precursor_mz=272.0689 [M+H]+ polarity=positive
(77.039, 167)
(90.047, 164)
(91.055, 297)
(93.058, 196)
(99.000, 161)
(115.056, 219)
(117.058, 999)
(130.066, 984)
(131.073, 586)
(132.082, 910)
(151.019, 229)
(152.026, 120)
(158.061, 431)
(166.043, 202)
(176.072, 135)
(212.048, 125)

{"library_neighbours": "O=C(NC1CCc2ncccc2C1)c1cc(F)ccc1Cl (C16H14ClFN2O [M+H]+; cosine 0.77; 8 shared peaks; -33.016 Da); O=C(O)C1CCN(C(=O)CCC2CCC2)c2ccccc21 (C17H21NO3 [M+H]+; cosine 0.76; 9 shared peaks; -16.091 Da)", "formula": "C12H14ClNO4", "fragments": "166.043 C9H9ClN+; 158.061 C10H8NO+; 93.058 C6H7N+", "rdbe": "6", "groups": "carboxylic acid; amide; methoxy; benzene ring; aryl chloride", "smiles": "C(C)(C)(OC)C(=O)Nc1ccc(Cl)c(C(=O)O)c1", "instrument": "Bruker timsTOF Pro 2", "collision_energy": "60 eV", "ccs": "163.3"}
